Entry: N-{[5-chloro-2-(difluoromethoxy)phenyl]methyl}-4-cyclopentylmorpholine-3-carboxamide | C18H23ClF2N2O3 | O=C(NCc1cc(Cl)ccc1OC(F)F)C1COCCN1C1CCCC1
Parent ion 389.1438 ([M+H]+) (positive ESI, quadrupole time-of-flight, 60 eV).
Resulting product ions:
86.0611 100 C4H8NO+
141.0110 2
143.0067 8
154.1236 35 C9H16NO+
191.0070 2 C8H6ClF2O+
